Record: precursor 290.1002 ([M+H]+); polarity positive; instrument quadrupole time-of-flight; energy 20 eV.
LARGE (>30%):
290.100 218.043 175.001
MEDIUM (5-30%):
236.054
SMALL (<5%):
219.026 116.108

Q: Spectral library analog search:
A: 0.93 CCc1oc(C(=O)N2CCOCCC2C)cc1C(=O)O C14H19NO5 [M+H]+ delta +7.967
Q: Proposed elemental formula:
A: C13H14F3NO3
Q: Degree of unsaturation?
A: 6
Q: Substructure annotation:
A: amide, phenol, benzene ring, aryl fluoride
Q: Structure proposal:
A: CC1CCOCCN1C(=O)c1cc(F)c(F)c(O)c1F
